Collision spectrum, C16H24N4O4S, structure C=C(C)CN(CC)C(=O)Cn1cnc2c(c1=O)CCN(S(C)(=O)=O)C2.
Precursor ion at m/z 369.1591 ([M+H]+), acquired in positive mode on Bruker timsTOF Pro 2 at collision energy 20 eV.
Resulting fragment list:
Tall [>30%]: 270.055 [C10H12N3O4S+] | Medium [5-30%]: 100.112 [C6H14N+], 190.062 [C9H8N3O2+], 369.161 [C16H25N4O4S+] | Short [<5%]: 242.060 [C9H12N3O3S+]
CCS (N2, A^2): 190.2
